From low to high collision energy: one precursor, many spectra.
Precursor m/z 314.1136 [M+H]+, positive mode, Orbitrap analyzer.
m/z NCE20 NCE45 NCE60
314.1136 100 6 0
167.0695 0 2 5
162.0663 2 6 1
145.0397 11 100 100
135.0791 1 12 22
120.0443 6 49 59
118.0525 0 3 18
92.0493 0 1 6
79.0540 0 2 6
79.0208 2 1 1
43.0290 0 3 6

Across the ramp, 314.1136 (C16H16N3O4+) is the base peak at the low end and 145.0397 (C8H5N2O+) at the high end.
formula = C16H15N3O4
class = Phenylpropanoids and polyketides > Depsides and depsidones
smiles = NC(N)=Nc1ccc(C(=O)Oc2ccc(CC(=O)O)cc2)cc1
